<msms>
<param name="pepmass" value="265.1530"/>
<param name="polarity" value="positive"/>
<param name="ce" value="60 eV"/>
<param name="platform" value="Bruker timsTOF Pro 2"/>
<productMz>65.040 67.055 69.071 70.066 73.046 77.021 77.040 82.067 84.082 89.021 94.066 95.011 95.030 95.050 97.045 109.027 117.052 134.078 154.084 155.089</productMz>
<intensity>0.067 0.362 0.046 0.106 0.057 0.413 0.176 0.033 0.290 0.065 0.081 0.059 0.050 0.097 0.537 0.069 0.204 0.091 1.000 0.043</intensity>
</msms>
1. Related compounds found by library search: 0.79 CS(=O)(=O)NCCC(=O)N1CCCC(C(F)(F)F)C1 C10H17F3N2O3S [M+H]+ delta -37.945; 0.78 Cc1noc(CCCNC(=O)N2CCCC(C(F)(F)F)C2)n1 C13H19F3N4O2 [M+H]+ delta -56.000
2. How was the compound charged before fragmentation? [M+H]+
3. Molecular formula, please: C12H19F3N2O
4. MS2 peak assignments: 154.084 C6H11F3N+; 117.052 C6H7F2+; 84.082 C5H10N+; 77.021 C3H3F2+; 67.055 C5H7+
5. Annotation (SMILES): NC1CCCC1C(=O)N1CCCC(C(F)(F)F)C1
